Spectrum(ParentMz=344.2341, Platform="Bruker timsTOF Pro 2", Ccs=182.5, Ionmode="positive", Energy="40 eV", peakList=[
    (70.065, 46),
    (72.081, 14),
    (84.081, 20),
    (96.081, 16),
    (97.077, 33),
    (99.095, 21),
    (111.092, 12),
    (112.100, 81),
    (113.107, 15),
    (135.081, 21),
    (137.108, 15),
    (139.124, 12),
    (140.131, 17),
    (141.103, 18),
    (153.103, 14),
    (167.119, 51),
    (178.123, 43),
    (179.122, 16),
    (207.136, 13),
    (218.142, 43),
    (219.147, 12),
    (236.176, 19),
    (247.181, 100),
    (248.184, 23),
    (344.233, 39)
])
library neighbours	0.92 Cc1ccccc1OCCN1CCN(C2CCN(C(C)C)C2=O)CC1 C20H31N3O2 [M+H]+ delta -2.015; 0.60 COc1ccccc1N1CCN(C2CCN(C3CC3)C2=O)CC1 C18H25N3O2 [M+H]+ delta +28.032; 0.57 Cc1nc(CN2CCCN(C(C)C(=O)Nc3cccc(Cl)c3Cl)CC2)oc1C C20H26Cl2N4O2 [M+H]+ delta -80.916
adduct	[M+H]+
candidate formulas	C11H31FN7O2P (+2.1 ppm), C20H29N3O2 (+2.5 ppm), C18H28F3N3 (+9.6 ppm); 20 CHNOPSFCl formulas within 10 ppm
formula	C20H29N3O2
smiles	Cc1ccccc1OCCN1CCN(C2CCN(C3CC3)C2=O)CC1
